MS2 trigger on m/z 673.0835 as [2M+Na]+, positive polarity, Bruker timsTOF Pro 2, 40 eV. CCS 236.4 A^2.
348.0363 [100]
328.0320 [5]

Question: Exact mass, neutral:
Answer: 325.0474
Question: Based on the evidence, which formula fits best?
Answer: C14H7F4N3O2
